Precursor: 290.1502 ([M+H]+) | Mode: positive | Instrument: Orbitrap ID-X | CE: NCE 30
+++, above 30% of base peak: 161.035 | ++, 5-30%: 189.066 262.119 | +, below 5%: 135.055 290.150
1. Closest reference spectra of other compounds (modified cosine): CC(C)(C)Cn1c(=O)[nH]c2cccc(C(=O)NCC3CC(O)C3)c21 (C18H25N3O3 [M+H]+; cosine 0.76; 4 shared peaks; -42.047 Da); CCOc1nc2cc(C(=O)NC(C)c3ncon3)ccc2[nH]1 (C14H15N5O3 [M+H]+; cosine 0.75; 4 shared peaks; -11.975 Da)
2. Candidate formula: C15H19N3O3
3. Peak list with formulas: 262.119 C13H16N3O3+; 189.066 C10H9N2O2+; 161.035 C8H5N2O2+
4. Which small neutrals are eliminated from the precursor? C2H4 (ethylene) to 262.119
5. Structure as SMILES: CCOc1nc2ccc(C(=O)NCC3CCCO3)cc2[nH]1
